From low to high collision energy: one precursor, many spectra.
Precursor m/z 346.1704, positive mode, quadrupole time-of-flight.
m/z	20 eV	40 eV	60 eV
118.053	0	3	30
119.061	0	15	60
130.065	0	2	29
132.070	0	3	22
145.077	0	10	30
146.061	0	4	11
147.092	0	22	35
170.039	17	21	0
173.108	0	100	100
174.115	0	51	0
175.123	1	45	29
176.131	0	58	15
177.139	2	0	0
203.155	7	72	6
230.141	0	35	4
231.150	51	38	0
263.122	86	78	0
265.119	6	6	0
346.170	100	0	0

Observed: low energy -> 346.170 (C17H24N5OS+) base peak; high energy -> 173.108 (C11H13N2+) base peak.
Q: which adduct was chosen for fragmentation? [M+H]+. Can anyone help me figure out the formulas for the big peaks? 263.122 C14H19N2OS+; 231.150 C14H19N2O+; 203.155 C13H19N2+; 176.131 C11H16N2+; 175.123 C11H15N2+; 174.115 C11H14N2+; 173.108 C11H13N2+; 170.039 C6H8N3OS+. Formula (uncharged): C17H23N5OS. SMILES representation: CC(Sc1nncn1C)C(=O)Nc1ccccc1N1CCCCC1.
